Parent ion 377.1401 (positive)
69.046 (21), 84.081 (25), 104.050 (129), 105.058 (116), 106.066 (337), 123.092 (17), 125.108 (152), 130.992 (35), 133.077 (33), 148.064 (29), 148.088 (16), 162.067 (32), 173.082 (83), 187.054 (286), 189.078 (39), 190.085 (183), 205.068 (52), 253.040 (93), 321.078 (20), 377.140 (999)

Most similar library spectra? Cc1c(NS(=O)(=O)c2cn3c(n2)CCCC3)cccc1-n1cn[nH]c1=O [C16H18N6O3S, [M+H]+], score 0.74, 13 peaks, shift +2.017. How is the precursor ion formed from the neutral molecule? [M+H]+. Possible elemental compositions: C16H20N6O3S (+2.8 ppm), C11H27Cl2N6O2P (+4.8 ppm), C13H21F5N4OS (-7.4 ppm); 121 CHNOPSFCl formulas within 10 ppm. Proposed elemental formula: C16H20N6O3S. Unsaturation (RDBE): 10. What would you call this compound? N-[2-methyl-3-(5-oxo-4,5-dihydro-1H-1,2,4-triazol-4-yl)phenyl]-1-(2-methylpropyl)-1H-imidazole-4-sulfonamide. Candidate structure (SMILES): c1c(S(=O)(=O)Nc2cccc(-n3cn[nH]c3=O)c2C)ncn1CC(C)C. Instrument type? Bruker timsTOF Pro 2. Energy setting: 20/40/60 eV combined. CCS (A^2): 183.7.
